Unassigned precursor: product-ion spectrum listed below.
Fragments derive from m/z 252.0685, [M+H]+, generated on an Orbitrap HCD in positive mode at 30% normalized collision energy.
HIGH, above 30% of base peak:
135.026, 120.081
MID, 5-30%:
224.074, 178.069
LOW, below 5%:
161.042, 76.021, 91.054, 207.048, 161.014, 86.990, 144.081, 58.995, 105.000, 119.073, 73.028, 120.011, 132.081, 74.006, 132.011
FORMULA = C12H13NO3S
GROUPS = carboxylic acid; lactam; thioether; benzene ring
NAME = 6-benzyl-5-oxothiomorpholine-3-carboxylic acid
SMILES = O=C(O)C1CSC(Cc2ccccc2)C(=O)N1
